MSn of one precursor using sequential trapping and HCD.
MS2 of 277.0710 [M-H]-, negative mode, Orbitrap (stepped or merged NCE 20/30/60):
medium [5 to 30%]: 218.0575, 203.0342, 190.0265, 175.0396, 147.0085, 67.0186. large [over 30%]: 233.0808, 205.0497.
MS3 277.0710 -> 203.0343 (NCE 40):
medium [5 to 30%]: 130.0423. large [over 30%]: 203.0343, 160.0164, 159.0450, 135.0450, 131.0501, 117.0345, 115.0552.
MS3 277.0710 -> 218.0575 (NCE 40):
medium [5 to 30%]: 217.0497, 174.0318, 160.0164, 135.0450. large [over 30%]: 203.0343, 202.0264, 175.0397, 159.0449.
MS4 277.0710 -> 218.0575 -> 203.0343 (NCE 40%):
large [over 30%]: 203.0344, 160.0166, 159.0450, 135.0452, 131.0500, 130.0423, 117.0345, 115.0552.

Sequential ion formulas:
C14H13O6- -(C3H6O2)-> C11H7O4-
C14H13O6- -(C2H3O2)-> C12H10O4- -(CH3)-> C11H7O4-
{"formula": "C14H14O6", "smiles": "COc1cc(OC)c2c(=O)cc(CCC(=O)O)oc2c1", "name": "3-(5,7-dimethoxy-4-oxochromen-2-yl)propanoic acid"}
